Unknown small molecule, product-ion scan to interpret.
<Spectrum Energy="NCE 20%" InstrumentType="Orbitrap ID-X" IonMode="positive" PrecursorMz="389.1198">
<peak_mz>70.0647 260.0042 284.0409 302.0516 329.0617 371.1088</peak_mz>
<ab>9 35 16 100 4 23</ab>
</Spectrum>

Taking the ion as [M+H]+, the neutral mass is 389.1198 - 1.0073 = 388.1125 Da.
Exam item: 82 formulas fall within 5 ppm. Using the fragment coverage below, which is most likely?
C16H24N2O5S2 -0.4 ppm, 100%
C11H17ClN10O4 +0.6 ppm, 100%
C16H16N6O6 -1.6 ppm, 100%
C11H16F4N6O5 +1.8 ppm, 100%
C15H20N2O10 +1.9 ppm, 100%
Both C16H24N2O5S2 and C16H16N6O6 account for the product ions equally. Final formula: C16H24N2O5S2 (-0.4 ppm, RDBE 6).
Fragment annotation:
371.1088 C16H23N2O4S2+, loss of water (H2O)
329.0617 C13H17N2O4S2+, loss of C3H8O
302.0516 C12H16NO4S2+, loss of morpholine (C4H9NO)
284.0409 C12H14NO3S2+, loss of C4H11NO2
260.0042 C9H10NO4S2+, loss of C7H15NO
70.0647 C4H8N+, loss of C12H17NO5S2; pyrrolinium (proline/pyrrolidine immonium)
Annotation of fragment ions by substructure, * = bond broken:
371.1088 *C(C)CC1CCCN1C(=O)c1sccc1S(=O)(=O)N1CCOCC1
329.0617 *C1CCCN1C(=O)c1sccc1S(=O)(=O)N1CCOCC1
302.0516 *S(=O)(=O)c1ccsc1C(=O)N1CCCC1CC(C)O
284.0409 *C(C)CC1CCCN1C(=O)c1sccc1S(*)(=O)=O
It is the C16H24N2O5S2 compound drawn as CC(O)CC1CCCN1C(=O)c1sccc1S(=O)(=O)N1CCOCC1.
